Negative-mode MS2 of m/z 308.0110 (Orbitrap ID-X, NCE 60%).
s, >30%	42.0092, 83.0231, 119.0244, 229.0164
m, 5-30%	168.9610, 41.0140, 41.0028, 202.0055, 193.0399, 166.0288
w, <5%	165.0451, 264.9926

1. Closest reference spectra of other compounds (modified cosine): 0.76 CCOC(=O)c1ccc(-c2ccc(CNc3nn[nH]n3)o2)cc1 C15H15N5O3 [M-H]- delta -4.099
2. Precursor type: [M-H]-
3. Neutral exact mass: 309.0184
4. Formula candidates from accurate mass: C12H9Cl2N5O (-0.4 ppm), C10H5ClFN7O2 (+1.8 ppm), C9H8N7O2PS (-4.9 ppm); 37 CHNOPSFCl formulas within 5 ppm
5. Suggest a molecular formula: C12H9Cl2N5O
6. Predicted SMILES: Clc1ccc(Cl)c(-c2ccc(CNc3nn[nH]n3)o2)c1
